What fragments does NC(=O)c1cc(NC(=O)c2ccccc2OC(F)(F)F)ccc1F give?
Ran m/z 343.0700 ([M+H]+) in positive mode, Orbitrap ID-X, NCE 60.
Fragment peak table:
240.0459	13
214.0667	10
212.0509	25
202.0665	21
189.0158	100
184.0557	40
157.0446	26
139.0188	10
123.0349	39
123.0238	93
121.0391	9
121.0281	68
113.0394	26
110.0397	8
83.0288	22
65.0383	15
